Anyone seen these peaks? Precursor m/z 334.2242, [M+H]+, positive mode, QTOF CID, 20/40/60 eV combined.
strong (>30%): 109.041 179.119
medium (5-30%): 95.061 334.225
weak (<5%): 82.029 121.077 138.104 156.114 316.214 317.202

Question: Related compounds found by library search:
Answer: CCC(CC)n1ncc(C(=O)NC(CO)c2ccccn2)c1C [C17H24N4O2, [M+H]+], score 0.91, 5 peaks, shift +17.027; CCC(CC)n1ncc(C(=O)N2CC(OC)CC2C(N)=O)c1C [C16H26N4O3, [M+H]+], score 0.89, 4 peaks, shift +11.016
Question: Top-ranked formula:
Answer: C17H27N5O2
Question: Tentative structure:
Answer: c1nn(C)cc1CC(CO)NC(=O)c1cnn(C(CC)CC)c1C
